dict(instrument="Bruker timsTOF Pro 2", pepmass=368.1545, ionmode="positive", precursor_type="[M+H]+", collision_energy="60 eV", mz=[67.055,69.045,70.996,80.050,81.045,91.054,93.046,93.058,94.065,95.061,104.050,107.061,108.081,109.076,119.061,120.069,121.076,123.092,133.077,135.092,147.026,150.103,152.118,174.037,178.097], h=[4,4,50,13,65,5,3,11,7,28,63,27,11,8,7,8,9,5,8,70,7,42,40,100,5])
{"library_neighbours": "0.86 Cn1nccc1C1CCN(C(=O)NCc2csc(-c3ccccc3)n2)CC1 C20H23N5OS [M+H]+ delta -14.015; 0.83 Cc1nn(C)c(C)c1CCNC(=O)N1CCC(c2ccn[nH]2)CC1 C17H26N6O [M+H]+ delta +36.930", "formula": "C19H21N5OS", "rdbe": "12", "smiles": "C1(c2ccn[nH]2)CCN(C(=O)NCc2csc(-c3ccccc3)n2)CC1"}
